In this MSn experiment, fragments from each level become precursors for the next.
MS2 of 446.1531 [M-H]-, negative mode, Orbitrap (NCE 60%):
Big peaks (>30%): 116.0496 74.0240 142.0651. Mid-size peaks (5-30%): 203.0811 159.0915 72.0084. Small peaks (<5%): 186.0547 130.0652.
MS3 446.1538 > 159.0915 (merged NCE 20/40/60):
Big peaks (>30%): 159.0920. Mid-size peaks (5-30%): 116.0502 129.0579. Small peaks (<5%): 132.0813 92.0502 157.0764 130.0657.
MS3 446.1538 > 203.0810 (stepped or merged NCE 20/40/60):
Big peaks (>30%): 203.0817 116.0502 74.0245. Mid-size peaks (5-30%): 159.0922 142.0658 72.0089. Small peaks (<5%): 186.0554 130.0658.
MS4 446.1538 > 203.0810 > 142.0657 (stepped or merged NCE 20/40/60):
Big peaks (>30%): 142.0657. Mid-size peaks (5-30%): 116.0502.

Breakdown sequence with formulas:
C25H24N3O3S- -(C15H13NO3S)-> C10H11N2-
C25H24N3O3S- -(C14H13NOS)-> C11H11N2O2- -(CH3NO2)-> C10H8N-
FORMULA: C25H25N3O3S
SMILES: CC(C)c1ccc(-c2nc(CC(=O)NC(Cc3c[nH]c4ccccc34)C(=O)O)cs2)cc1
